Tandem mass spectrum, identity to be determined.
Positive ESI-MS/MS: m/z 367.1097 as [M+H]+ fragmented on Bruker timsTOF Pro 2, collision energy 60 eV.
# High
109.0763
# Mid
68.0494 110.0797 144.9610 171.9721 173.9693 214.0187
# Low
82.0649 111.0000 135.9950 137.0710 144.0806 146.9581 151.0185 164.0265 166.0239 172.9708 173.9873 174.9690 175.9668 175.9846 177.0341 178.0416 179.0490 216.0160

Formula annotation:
C17H20Cl2N4O
Which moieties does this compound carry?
amide; aniline nitrogen; benzene ring; pyrrolidine; pyrazole; aryl chloride
Assigned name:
N-[1-(2,4-dichlorophenyl)pyrrolidin-3-yl]-2-(1,3-dimethyl-1H-pyrazol-4-yl)acetamide
Connectivity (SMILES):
Cc1nn(C)cc1CC(=O)NC1CCN(c2ccc(Cl)cc2Cl)C1
